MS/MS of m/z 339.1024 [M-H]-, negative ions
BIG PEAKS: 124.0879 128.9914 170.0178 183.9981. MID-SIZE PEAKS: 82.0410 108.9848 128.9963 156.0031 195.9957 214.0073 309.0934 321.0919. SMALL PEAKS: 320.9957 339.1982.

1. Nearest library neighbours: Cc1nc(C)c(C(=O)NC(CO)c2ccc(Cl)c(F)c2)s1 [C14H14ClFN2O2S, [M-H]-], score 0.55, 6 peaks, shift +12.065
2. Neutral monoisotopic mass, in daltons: 340.1102
3. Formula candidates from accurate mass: C15H18ClFN4O2 (-1.6 ppm), C11H19F2N4O4P (-4.5 ppm), C13H17FN6O2S (-6.2 ppm), C14H23F2O3PS (+6.8 ppm), C12H24N2O5S2 (-8.8 ppm); 82 CHNOPSFCl formulas within 10 ppm
4. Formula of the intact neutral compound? C15H18ClFN4O2
5. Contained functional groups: alcohol; urea; benzene ring; pyrazole; aryl fluoride; aryl chloride
6. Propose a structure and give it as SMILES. C(CC)n1nccc1NC(=O)NC(CO)c1ccc(Cl)c(F)c1
7. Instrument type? Bruker timsTOF Pro 2
8. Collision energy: 20/40/60 eV combined
9. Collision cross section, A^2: 189.5
